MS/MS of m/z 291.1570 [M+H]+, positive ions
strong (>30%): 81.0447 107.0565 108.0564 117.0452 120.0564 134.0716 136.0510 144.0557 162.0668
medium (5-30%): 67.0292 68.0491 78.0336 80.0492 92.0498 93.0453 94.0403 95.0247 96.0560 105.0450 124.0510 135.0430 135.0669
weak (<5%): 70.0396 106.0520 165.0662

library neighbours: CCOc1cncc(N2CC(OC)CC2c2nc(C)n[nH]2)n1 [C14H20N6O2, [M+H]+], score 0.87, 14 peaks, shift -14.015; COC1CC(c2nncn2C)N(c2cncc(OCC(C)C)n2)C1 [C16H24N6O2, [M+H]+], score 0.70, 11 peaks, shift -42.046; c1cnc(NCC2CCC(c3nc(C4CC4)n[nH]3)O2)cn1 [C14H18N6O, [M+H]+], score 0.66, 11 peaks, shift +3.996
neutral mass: 290.1491
formula: C13H18N6O2
fragments: 162.0668 C8H8N3O+; 144.0557 C8H6N3+; 81.0447 C4H5N2+
smiles: CCOc1cncc(N2CC(OC)CC2c2ncn[nH]2)n1
instrument: Bruker timsTOF Pro 2
collision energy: 60 eV
ccs: 168.5
